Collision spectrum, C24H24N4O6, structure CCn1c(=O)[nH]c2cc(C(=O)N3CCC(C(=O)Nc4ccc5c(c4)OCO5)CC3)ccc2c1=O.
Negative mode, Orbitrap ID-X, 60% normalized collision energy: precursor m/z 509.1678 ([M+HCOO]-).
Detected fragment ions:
|peak|peak_mz|intensity (%)|
|:---|:---|:---|
|1|189.0670|100|
|2|161.0356|15|
|3|326.1161|14|
|4|136.0402|9|
|5|134.0246|8|
|6|232.0736|8|
|7|108.0454|6|
|8|298.1218|6|
|9|214.0625|5|
|10|300.1373|5|
|11|41.9981|4|
|12|244.0733|4|
|13|298.0847|2|
